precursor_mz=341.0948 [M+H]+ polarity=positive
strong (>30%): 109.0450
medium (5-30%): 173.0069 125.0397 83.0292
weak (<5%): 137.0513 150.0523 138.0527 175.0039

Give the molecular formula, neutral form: C13H16F4N2O2S. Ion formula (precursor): C13H17F4N2O2S+. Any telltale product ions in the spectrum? 109.0450 = fluorobenzyl. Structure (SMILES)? Cc1cccc(S(=O)(=O)N2CC(N)CCC2C(F)(F)F)c1F. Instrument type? Bruker timsTOF Pro 2. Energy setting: 40 eV. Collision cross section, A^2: 165.2.
